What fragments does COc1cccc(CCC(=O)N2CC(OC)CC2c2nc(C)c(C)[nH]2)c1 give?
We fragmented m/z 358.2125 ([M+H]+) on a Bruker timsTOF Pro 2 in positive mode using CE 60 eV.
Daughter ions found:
strong (>30%): 147.0923 [C9H11N2+]
medium (5-30%): 91.0548 [C7H7+] 97.0766 [C5H9N2+] 105.0705 [C8H9+] 121.0657 [C8H9O+] 123.0923 [C7H11N2+] 131.0609 [C8H7N2+] 132.0688 [C8H8N2+] 135.0812 [C9H11O+] 135.0924 [C8H11N2+]
weak (<5%): 68.0505 [C4H6N+] 77.0398 [C6H5+] 78.0348 [C5H4N+] 79.0550 [C6H7+] 103.0547 [C8H7+] 146.0843 [C9H10N2+]
Ion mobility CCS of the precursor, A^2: 180.9
